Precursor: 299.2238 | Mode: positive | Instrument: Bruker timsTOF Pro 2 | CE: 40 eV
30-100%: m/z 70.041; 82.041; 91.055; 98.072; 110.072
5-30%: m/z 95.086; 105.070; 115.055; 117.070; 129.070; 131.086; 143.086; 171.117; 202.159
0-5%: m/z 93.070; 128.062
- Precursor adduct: [M+H]+
- Provide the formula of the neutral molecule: C18H26N4
- Suggested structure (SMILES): CCn1nncc1CNCC1CCC(c2ccccc2)CC1
- What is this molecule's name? [(1-ethyl-1H-1,2,3-triazol-5-yl)methyl][(4-phenylcyclohexyl)methyl]amine
